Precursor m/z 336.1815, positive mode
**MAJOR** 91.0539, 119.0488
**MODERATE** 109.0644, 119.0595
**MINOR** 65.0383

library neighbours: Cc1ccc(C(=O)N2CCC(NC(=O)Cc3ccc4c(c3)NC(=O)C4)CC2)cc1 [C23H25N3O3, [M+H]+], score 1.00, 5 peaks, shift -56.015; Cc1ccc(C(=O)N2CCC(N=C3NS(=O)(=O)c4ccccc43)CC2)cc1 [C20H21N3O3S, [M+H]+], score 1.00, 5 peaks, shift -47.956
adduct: [M+H]+
formula: C19H21N5O
fragments: 119.0488 C8H7O+; 91.0539 C7H7+; 65.0383 C5H5+
smiles: Cc1ccc(C(=O)N2CCC(Nc3ncnn4cccc34)CC2)cc1
name: 1-(4-methylbenzoyl)-N-{pyrrolo[2,1-f][1,2,4]triazin-4-yl}piperidin-4-amine
instrument: Orbitrap ID-X
collision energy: NCE 60%
